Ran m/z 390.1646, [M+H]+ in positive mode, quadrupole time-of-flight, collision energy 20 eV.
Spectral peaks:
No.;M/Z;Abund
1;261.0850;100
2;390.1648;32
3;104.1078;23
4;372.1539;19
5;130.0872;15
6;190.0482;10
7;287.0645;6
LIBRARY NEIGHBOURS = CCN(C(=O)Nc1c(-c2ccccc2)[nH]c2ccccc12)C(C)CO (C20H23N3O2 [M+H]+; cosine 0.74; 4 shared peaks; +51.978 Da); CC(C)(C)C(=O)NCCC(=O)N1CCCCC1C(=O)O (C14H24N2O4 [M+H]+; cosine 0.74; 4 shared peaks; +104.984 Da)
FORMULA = C17H22F3N3O4
GROUPS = lactam; alcohol; urea; benzene ring; trifluoromethyl
SMILES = CCC(CO)N(C)C(=O)NC1CCN(c2cccc(OC(F)(F)F)c2)C1=O
